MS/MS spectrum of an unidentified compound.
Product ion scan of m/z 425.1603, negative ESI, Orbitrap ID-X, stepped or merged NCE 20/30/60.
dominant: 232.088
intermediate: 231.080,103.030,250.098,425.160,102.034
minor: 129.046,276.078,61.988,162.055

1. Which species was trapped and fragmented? [M-H]-
2. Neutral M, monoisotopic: 426.1692
3. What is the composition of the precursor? C25H21N4O3-
4. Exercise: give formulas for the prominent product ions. 232.088 C15H10N3-; 102.034 C7H4N-
5. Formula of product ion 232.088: C15H10N3-
6. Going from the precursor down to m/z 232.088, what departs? C10H11NO3
7. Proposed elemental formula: C25H22N4O3
8. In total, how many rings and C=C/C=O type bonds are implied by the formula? 17
9. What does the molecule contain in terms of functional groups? amide; methoxy; benzene ring; pyridine; pyrimidine
10. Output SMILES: c1cc(-c2nc(-c3ccccc3)ncc2C(=O)NCc2cc(OC)cc(OC)c2)ccn1
